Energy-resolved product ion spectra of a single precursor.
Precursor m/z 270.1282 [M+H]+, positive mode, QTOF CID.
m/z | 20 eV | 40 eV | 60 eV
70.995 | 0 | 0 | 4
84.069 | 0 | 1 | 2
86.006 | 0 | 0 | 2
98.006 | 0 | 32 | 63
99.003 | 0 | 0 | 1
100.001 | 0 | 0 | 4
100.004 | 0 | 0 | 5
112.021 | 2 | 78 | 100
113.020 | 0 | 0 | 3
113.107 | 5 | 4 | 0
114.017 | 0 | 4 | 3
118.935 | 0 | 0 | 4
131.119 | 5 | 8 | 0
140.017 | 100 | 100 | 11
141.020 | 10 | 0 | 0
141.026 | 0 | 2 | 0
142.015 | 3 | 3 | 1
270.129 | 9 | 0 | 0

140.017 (C6H6NOS+) rules the low-energy spectrum, and 112.021 (C5H6NS+) rules the high-energy one.
1. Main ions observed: 140.017 C6H6NOS+; 112.021 C5H6NS+; 98.006 C4H4NS+
2. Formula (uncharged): C12H19N3O2S
3. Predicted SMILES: O=C(CCc1nccs1)N1CCN(CCO)CC1
